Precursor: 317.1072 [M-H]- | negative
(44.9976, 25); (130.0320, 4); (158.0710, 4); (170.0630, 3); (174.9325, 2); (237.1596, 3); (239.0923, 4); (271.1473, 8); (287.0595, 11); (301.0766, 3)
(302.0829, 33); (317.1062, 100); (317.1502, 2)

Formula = C15H18N4O2S
Fragments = 302.0829 C14H14N4O2S-, 287.0595 C13H11N4O2S-, 239.0923 C13H11N4O-
Neutral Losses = CH3 (a methyl radical) to 302.0829
Smiles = COc1ccc(NC(C)=O)cc1Nc1nc(SC)ncc1C
Instrument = Orbitrap ID-X
Collision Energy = 20% (normalized)
